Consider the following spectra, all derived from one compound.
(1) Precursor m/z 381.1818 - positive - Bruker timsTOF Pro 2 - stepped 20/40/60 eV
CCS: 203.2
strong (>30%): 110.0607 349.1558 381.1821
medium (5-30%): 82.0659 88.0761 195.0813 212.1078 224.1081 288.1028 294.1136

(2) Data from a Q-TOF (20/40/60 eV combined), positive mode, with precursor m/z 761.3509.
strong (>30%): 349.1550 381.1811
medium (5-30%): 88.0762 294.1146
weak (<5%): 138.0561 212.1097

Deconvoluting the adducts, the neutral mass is 380.1745 from 381.1818 as [M+H]+; 380.1718 from 761.3509 as [2M+H]+.
Formula	C22H24N2O4
Fragments	from the [2M+H]+ precursor, 381.1811 C22H25N2O4+; 349.1550 C21H21N2O3+; 294.1146 C18H16NO3+; 88.0762 C4H10NO+
Name	N-[3-(2,3-dihydro-1-benzofuran-5-yl)phenyl]-1-(2-methoxyethyl)-5-oxopyrrolidine-3-carboxamide
Smiles	COCCN1CC(C(=O)Nc2cccc(-c3ccc4c(c3)CCO4)c2)CC1=O
